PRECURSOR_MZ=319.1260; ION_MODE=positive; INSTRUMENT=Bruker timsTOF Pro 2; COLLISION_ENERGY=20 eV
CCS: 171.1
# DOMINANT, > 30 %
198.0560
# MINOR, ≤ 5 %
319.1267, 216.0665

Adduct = [M+H]+
Candidate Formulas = C11H24ClFN2O3S (+2.2 ppm), C17H16F2N2O2 (+2.3 ppm), C10H19N6O4P (-5.7 ppm), C12H22F3O4P (-6.5 ppm); 55 CHNOPSFCl formulas within 10 ppm
Formula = C17H16F2N2O2
Fragments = 198.0560 C12H8NO2+
Smiles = O=C(c1ccc(-c2ccccc2)[nH]c1=O)N(CC(F)F)C1CC1
Name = N-cyclopropyl-N-(2,2-difluoroethyl)-2-oxo-6-phenyl-1,2-dihydropyridine-3-carboxamide
